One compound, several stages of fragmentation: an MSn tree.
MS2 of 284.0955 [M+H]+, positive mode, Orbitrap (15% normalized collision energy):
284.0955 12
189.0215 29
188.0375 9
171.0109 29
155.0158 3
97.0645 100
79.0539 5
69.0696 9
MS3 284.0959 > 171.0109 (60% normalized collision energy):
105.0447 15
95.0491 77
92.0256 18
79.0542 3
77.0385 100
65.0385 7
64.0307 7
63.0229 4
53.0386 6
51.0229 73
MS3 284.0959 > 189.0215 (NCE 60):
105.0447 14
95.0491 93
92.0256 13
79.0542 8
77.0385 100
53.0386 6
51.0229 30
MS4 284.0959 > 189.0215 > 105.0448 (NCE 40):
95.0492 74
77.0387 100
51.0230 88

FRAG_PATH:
C13H18NO4S+ -(C6H11NO)-> C7H7O3S+
{"formula": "C13H17NO4S", "smiles": "O=S(=O)(NC(=O)C1CC1(C)C)c1ccccc1OC"}
